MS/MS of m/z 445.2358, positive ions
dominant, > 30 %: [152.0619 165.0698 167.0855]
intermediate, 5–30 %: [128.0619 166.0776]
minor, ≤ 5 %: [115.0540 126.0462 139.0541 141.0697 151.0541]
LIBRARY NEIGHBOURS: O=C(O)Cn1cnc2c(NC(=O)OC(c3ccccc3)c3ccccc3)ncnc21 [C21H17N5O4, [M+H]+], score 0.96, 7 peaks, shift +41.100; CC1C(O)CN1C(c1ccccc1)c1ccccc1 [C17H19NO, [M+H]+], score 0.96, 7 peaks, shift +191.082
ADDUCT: [M+H]+
FORMULA: C25H28N6O2
FRAGMENTS: 167.0855 C13H11+, 166.0776 C13H10+, 165.0698 C13H9+, 141.0697 C11H9+, 128.0619 C10H8+, 115.0540 C9H7+
SMILES: Cn1c(=O)c2[nH]c(CN3CCN(C(c4ccccc4)c4ccccc4)CC3)nc2n(C)c1=O
INSTRUMENT: Orbitrap ID-X, MSn scans merged into one pseudo-MS2
COLLISION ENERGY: stepped or merged NCE 15/20/40/60
